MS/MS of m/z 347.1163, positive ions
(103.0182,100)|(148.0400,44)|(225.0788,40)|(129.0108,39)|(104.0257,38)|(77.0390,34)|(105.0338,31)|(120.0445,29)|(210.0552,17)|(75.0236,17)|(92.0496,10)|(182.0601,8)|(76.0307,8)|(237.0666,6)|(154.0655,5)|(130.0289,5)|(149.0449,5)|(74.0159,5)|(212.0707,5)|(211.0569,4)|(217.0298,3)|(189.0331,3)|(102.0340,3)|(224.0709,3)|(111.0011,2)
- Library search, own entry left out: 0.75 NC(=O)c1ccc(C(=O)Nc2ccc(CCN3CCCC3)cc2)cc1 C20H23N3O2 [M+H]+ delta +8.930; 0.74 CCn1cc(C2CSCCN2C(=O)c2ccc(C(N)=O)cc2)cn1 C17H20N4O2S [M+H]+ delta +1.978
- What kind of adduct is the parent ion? [M+H]+
- Monoisotopic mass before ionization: 346.1084
- State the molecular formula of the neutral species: C18H19ClN2O3
- Report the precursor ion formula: C18H20ClN2O3+
- Write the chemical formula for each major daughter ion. 210.0552 C13H8NO2+, 148.0400 C8H6NO2+, 129.0108 C6H6ClO+, 120.0445 C7H6NO+, 105.0338 C7H5O+, 103.0182 C7H3O+, 77.0390 C6H5+, 75.0236 C6H3+
- Is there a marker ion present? 105.0338 = benzoyl, 77.0390 = phenyl
- What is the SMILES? COc1ccc(Cl)c(NC(=O)c2ccc(C(=O)NC(C)C)cc2)c1
- Which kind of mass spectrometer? Bruker timsTOF Pro 2
- Energy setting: 60 eV
- CCS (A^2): 194.1
